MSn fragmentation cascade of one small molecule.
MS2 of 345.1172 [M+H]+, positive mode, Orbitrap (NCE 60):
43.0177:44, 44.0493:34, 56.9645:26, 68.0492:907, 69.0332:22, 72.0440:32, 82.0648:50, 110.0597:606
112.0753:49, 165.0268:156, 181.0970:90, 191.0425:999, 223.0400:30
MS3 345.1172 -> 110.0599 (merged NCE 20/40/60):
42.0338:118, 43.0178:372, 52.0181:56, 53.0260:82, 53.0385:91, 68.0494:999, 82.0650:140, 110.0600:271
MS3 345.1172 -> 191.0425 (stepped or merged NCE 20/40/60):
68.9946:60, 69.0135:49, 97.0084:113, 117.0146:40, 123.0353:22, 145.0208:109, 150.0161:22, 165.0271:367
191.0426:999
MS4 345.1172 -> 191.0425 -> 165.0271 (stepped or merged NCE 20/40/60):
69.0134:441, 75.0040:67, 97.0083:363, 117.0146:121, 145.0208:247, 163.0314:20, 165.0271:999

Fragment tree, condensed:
C14H16F3N4O3+ -(C8H8F3N3O2)-> C6H8NO+
C14H16F3N4O3+ -(C7H10N2O2)-> C7H6F3N2O+ -(C2H2)-> C5H4F3N2O+
- What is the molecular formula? C14H15F3N4O3
- Deduced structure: Cc1noc(C)c1CC(=O)NCCn1nc(C(F)(F)F)ccc1=O
